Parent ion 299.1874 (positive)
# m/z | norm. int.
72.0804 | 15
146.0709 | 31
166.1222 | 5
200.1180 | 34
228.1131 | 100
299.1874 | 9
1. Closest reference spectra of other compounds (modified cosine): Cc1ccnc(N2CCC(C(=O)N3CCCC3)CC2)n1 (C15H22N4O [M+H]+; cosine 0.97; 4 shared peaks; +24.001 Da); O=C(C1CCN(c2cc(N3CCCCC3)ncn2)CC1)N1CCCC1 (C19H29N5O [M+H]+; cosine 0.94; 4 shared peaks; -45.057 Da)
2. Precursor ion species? [M+H]+
3. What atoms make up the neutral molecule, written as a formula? C17H22N4O
4. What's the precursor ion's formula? C17H23N4O+
5. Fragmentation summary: 228.1131 C13H14N3O+; 200.1180 C12H14N3+; 146.0709 C8H8N3+
6. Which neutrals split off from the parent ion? C4H9N (pyrrolidine) to 228.1131
7. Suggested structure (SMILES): c1(C)ccc(C#N)c(N2CCC(C(=O)N3CCCC3)CC2)n1
8. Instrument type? Orbitrap ID-X
9. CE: 30% (normalized)
